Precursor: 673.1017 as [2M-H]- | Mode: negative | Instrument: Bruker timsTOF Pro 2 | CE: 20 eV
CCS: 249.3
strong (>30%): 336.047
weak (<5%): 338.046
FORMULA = C16H16ClNO3S
FRAGMENTS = 336.047 C16H15ClNO3S-
